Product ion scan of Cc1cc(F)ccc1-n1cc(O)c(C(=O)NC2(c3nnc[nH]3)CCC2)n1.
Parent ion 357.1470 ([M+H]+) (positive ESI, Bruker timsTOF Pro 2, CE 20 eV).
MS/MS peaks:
122.0719;100, 357.1477;28 [C17H18FN6O2+], 236.0836;17 [C11H11FN3O2+], 219.0569;13 [C11H8FN2O2+], 288.1149;2 [C15H15FN3O2+]
